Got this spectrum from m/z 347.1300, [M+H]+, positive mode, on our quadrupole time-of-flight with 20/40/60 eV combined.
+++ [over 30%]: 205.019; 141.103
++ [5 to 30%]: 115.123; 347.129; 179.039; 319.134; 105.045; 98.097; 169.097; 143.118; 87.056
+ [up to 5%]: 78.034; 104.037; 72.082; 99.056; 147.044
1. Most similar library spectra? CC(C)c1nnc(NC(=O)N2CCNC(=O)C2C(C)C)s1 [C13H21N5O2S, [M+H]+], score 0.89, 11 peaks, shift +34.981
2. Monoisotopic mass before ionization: 346.1212
3. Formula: C15H18N6O2S
4. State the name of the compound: 3-oxo-2-(propan-2-yl)-N-[5-(pyridin-2-yl)-1,3,4-thiadiazol-2-yl]piperazine-1-carboxamide
5. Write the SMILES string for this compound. N1CCN(C(=O)Nc2nnc(-c3ccccn3)s2)C(C(C)C)C1=O
